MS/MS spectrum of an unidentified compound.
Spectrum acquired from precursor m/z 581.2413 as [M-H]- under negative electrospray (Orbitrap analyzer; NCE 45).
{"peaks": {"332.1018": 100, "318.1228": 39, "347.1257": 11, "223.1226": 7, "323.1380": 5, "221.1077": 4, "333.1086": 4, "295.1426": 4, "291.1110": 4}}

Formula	C33H34N4O6
Groups	lactam, alcohol, methoxy, aniline nitrogen, benzene ring, indole, piperazine
Smiles	COC1C2(O)C(=O)N3C=CC(C)(C)c4[nH]c5ccccc5c4C=C3C(=O)N2C23C(CO)C(C)(C)N2c2ccccc2C13O
Name	Okaramine D
